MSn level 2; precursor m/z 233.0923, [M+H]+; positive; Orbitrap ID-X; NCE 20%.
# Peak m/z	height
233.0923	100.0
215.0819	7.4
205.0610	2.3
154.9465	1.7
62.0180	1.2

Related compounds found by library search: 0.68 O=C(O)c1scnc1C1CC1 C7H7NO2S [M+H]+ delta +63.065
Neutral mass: 232.0848
Elemental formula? C12H12N2O3
Fragment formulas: 215.0819 C12H11N2O2+
Detected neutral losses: H2O (water) to 215.0819
Classification: Naphthyridines
Functional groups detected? carboxylic acid; pyridine
Molecular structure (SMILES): c1(C)ccc2c(=O)c(C(=O)O)cn(CC)c2n1
Structure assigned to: nalidixic acid
